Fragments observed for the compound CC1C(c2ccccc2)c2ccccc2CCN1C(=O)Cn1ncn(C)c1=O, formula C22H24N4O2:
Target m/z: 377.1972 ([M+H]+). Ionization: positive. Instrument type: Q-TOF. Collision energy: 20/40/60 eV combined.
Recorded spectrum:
peak_mz  Int.  Ion
91.0552  0.38  C7H7+
105.0707  0.18  C8H9+
112.0512  0.52  C4H6N3O+
115.0550  0.04  C9H7+
117.0706  0.04  C9H9+
127.0551  0.02  C10H7+
128.0627  0.14  C10H8+
140.0460  0.05  C5H6N3O2+
143.0860  0.17  C11H11+
178.0785  0.03  C14H10+
179.0857  0.02  C14H11+
192.0941  0.02  C15H12+
221.1330  0.11  C17H17+
238.1597  0.07  C17H20N+
359.1874  0.03  C22H23N4O+
377.1987  1.00  C22H25N4O2+
